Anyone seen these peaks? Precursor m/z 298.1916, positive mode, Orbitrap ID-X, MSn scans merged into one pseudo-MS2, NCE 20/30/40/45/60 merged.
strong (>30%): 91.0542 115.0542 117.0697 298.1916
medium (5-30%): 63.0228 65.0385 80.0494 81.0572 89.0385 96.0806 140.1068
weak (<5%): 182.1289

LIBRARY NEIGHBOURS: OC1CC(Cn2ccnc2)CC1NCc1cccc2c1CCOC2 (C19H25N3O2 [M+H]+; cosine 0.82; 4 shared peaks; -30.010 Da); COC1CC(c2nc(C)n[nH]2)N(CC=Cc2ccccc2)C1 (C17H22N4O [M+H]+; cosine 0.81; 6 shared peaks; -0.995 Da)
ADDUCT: [M+H]+
NEUTRAL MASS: 297.1841
CANDIDATE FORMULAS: C10H25ClFN7 (-0.3 ppm), C18H23N3O (+0.7 ppm), C10H27N5O3S (+2.9 ppm), C15H24FN3O2 (-3.1 ppm); 6 CHNOPSFCl formulas within 5 ppm
FORMULA: C18H23N3O
FRAGMENTS: 117.0697 C9H9+; 115.0542 C9H7+; 91.0542 C7H7+
SMILES: c1ccc2c(c1)CCC2c1noc(CCC2CCCNC2)n1
